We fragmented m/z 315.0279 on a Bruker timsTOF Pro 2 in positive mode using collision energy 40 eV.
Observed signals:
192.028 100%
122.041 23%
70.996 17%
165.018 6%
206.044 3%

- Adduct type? [M+H]+
- Which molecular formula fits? C12H11FN2O3S2
- Proposed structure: NC(=O)CS(=O)(=O)Cc1csc(-c2ccc(F)cc2)n1
